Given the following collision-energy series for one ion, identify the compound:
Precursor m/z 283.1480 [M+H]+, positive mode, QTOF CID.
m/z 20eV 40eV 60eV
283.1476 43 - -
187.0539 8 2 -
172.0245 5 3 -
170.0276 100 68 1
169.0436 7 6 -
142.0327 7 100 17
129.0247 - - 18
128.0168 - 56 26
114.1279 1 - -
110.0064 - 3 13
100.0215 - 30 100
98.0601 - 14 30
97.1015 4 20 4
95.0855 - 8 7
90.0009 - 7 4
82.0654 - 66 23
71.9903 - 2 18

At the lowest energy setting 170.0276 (C7H8NO2S+) is the base peak; at the highest, 100.0215 (C4H6NS+) is.
1. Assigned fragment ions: 170.0276 C7H8NO2S+; 142.0327 C6H8NOS+; 129.0247 C5H7NOS+; 128.0168 C5H6NOS+; 110.0064 C5H4NS+; 100.0215 C4H6NS+; 98.0601 C5H8NO+; 97.1015 C7H13+
2. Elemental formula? C14H22N2O2S
3. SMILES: c1(SCC(=O)NC2CCC(C)CC2)nc(C)c(C)o1
